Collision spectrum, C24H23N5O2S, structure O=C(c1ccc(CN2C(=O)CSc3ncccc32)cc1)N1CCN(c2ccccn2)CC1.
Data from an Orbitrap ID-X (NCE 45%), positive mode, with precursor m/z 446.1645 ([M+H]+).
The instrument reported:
283.0539 : 100.0,
255.0588 : 7.7,
118.0413 : 7.2,
227.0640 : 5.5,
162.1027 : 2.6
